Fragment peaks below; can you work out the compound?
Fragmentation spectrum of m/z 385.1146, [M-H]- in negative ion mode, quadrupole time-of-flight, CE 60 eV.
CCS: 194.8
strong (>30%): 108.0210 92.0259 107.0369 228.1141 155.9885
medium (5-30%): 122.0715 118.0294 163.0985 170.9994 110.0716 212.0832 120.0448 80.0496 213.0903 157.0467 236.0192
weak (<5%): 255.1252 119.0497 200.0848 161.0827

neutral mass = 386.1224
precursor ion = C16H19F2N4O3S-
fragments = 163.0985 C8H11N4-, 157.0467 C8H7F2O-, 122.0715 C6H8N3-, 119.0497 C8H7O-, 110.0716 C5H8N3-, 92.0259 C4H2N3-
formula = C16H20F2N4O3S
rdbe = 8
groups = sulfonamide, benzene ring
smiles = FC(F)COc1ccc(S(=O)(=O)NC2CCc3nc(CC)nn3C2)cc1
name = 4-(2,2-difluoroethoxy)-N-{2-ethyl-5H,6H,7H,8H-[1,2,4]triazolo[1,5-a]pyridin-6-yl}benzene-1-sulfonamide
